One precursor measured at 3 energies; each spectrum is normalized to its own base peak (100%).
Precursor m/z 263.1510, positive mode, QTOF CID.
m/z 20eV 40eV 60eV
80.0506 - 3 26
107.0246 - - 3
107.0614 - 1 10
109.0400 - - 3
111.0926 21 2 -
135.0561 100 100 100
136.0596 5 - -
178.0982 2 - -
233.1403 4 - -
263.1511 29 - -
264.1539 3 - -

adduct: [M+H]+
formula: C13H18N4O2
smiles: CCC(=O)N1CCN(C(=O)c2cnn3c2CCC3)C1
